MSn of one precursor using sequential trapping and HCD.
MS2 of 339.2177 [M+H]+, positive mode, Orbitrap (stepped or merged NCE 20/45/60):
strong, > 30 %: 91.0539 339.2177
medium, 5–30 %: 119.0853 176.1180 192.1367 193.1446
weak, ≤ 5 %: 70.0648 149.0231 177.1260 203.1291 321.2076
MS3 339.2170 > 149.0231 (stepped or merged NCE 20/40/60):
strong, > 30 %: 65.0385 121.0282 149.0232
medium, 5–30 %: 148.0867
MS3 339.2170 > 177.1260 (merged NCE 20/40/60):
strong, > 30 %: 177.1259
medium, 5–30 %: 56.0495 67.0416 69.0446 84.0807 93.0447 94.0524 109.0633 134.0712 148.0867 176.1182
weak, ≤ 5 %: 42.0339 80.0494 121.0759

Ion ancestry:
C20H27N4O+ -(C10H12NO)-> C10H15N3+
Q: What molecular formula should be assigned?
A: C20H26N4O
Q: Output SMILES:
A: CCC(C(=O)NCc1cc(C)nc(N2CCCC2)n1)c1ccccc1
